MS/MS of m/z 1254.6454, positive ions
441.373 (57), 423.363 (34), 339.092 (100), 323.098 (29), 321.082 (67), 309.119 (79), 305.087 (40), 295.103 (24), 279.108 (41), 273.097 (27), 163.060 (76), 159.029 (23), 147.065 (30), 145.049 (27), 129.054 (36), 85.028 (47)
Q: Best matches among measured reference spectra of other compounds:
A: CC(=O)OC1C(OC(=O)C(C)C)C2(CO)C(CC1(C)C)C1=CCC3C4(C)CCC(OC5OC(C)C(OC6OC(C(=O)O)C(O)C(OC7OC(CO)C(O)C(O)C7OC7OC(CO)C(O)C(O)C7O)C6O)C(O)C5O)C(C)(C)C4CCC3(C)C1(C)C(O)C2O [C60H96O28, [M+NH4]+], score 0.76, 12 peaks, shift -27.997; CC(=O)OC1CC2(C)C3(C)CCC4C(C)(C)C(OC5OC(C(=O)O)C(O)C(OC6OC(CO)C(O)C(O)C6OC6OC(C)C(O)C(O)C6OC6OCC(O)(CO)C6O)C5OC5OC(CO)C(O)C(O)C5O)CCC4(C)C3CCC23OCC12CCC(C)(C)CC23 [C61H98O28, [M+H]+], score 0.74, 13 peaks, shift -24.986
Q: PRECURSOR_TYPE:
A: [M+NH4]+
Q: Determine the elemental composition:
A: C59H96O27
Q: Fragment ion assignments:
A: 441.373 C30H49O2+; 321.082 C12H17O10+; 309.119 C12H21O9+; 163.060 C6H11O5+; 85.028 C4H5O2+
Q: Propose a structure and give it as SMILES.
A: CC1OC(OC2C(OC3C(O)C(C(=O)O)OC(OC4CCC5(C)C(CCC6(C)C5CCC57OCC8(CCC(C)(C)CC85)C(O)CC67C)C4(C)C)C3OC3OC(CO)C(OC4OCC(O)C(O)C4O)C(O)C3O)OC(CO)C(O)C2O)C(O)C(O)C1O
Q: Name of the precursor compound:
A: Primulic acid 2
Q: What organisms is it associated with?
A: Primula veris
Q: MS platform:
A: Orbitrap ID-X, MSn scans merged into one pseudo-MS2
Q: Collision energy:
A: NCE 15/20/40/60 merged
